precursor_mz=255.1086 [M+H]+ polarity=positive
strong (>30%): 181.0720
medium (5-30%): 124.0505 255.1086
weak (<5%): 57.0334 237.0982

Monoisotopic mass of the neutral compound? 254.1015. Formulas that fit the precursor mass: C8H16F2N4OS (+0.1 ppm), C10H14N4O4 (-0.7 ppm), C10H22O3S2 (+1.1 ppm), C12H21Cl2F (+3.5 ppm); 7 CHNOPSFCl formulas within 5 ppm. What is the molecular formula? C10H14N4O4. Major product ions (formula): 181.0720 C7H9N4O2+. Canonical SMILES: Cn1c(=O)c2c(ncn2CC(O)CO)n(C)c1=O. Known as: dyphylline. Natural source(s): Haplophyllum tuberculatum, Haplophyllum patavinum. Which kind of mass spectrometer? Orbitrap ID-X. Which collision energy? 30% (normalized).
